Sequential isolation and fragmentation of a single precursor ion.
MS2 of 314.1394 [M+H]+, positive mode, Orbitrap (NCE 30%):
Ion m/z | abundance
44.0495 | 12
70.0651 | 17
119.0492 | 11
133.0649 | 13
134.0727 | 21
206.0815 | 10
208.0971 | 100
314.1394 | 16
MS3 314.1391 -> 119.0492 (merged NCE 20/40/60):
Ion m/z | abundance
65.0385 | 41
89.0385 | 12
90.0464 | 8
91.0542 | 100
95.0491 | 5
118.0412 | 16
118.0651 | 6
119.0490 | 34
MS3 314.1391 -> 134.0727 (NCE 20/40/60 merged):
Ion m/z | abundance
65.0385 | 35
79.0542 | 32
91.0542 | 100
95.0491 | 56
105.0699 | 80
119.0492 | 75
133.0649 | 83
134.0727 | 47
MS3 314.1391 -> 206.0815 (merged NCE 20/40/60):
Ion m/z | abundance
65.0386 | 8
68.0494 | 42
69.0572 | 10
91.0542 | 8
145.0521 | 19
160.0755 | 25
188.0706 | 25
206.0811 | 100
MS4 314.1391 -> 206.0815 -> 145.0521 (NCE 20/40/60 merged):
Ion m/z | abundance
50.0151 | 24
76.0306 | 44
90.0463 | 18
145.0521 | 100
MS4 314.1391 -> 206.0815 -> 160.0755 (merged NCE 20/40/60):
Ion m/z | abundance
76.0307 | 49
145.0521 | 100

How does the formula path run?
C18H20NO4+ -(C10H13NO3)-> C8H7O+
C18H20NO4+ -(C9H10NO3)-> C9H10O+
C18H20NO4+ -(C7H8O)-> C11H12NO3+ -(C2H5O2)-> C9H7NO+
C18H20NO4+ -(C7H8O)-> C11H12NO3+ -(CH2O2)-> C10H10NO+
Q: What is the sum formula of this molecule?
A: C18H19NO4
Q: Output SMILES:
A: O=C(O)c1cccc(OCCN2CCOc3ccccc3C2)c1
